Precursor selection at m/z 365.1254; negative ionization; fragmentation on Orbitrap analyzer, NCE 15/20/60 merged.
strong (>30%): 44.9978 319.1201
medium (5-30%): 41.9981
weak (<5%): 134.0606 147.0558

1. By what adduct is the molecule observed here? [M+HCOO]-
2. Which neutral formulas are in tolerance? C18H16N4O2 (-0.4 ppm), C15H25FO2S2 (-2.5 ppm), C13H16F4N4O (+3.7 ppm), C15H17FN4O3 (-4.0 ppm); 27 CHNOPSFCl formulas within 5 ppm
3. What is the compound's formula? C18H16N4O2
4. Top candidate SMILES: NC(=O)c1cccc(CCNC(=O)c2ccc3nccnc3c2)c1
